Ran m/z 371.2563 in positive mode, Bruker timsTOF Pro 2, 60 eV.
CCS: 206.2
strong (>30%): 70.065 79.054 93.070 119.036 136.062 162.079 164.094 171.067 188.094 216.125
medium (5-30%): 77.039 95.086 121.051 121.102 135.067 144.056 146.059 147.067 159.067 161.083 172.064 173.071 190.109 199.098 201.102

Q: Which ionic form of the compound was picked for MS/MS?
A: [M+H]+
Q: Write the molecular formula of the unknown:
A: C20H30N6O
Q: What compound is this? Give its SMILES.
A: CCn1cnc2c(NC3CC(NC(=O)CCCC4CCCC4)C3)ncnc21
